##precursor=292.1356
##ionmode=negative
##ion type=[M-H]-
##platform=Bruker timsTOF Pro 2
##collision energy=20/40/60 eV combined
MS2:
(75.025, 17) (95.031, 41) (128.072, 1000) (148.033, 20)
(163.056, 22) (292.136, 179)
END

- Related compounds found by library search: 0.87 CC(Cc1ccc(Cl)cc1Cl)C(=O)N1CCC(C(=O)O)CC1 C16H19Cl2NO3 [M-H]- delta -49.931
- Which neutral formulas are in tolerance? C16H20FNO3 (+0.5 ppm), C13H21F2NO4 (-3.4 ppm), C11H23N3O4S (+6.6 ppm), C9H23N7S2 (-9.4 ppm); 19 CHNOPSFCl formulas within 10 ppm
- What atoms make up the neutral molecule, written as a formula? C16H20FNO3
- Assigned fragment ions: 128.072 C6H10NO2-, 95.031 C6H4F-
- Tentative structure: CC(CC(=O)N1CCCCC1C(=O)O)c1ccccc1F
